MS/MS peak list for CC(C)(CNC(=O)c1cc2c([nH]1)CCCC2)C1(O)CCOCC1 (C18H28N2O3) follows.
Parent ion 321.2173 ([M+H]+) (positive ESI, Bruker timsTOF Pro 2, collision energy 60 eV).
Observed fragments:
77.039 6
91.055 6
93.071 8
118.065 5
120.081 13
148.076 100
CCS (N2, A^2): 181.7
